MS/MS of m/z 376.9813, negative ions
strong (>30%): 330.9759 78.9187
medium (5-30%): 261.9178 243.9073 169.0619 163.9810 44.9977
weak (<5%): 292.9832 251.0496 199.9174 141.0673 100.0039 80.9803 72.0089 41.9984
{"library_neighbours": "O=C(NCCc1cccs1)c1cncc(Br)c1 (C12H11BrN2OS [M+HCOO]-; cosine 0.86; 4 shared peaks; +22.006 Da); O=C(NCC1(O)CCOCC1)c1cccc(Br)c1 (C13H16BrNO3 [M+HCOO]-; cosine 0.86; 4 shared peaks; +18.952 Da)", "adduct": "[M+HCOO]-", "formula": "C11H13BrN2O3S", "neutral_losses": "CH2O2 (formic acid from the adduct) to 330.9759", "smiles": "s1cc(C(=O)NCC(=O)N2CCOCC2)cc1Br", "instrument": "Orbitrap ID-X, MSn scans merged into one pseudo-MS2", "collision_energy": "merged NCE 15/20/40/60"}
